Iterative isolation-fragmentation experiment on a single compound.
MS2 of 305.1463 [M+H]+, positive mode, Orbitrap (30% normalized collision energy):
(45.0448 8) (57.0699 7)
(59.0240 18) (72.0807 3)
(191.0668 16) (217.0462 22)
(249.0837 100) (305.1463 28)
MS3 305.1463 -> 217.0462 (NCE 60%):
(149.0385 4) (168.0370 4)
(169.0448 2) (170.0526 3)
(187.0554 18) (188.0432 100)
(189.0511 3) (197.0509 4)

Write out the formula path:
C17H19F2N2O+ -(C4H12N2)-> C13H7F2O+
Formula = C17H18F2N2O
Smiles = CCCCNNC(=O)c1ccc(-c2cccc(F)c2F)cc1
